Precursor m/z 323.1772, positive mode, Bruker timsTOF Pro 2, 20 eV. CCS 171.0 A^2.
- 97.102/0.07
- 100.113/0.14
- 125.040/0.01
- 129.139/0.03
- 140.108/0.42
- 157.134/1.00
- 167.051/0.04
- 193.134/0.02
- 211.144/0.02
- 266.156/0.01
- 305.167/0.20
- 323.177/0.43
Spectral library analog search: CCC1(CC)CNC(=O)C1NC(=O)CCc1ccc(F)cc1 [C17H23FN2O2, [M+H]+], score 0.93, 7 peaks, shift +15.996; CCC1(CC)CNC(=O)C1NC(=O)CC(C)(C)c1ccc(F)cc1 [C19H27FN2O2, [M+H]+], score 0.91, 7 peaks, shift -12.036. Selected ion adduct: [M+H]+. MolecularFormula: C17H23FN2O3. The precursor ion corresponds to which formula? C17H24FN2O3+. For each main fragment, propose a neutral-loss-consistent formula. 305.167 C17H22FN2O2+; 167.051 C9H8FO2+; 157.134 C8H17N2O+; 140.108 C8H14NO+; 129.139 C7H17N2+; 100.113 C6H14N+; 97.102 C7H13+. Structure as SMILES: C1(NC(=O)CCOc2ccccc2F)C(=O)NCC1(CC)CC.
